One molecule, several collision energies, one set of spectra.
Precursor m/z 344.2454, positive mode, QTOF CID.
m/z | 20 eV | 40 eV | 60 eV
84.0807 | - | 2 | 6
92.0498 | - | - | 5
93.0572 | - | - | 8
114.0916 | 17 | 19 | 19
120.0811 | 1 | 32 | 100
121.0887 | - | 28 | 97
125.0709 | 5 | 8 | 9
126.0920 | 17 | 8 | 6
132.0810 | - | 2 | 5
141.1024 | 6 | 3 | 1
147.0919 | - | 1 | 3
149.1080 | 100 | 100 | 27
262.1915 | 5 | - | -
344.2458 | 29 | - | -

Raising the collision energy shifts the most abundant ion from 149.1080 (C9H13N2+) to 120.0811 (C8H10N+).
What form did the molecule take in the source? [M+H]+
Which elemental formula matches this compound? C19H29N5O
Putative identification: {[(2S,3S)-4-ethyl-3-(1-methyl-1H-imidazol-2-yl)morpholin-2-yl]methyl}[1-(5-methylpyridin-3-yl)ethyl]amine
Which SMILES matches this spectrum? CCN1CCOC(CNC(C)c2cncc(C)c2)C1c1nccn1C
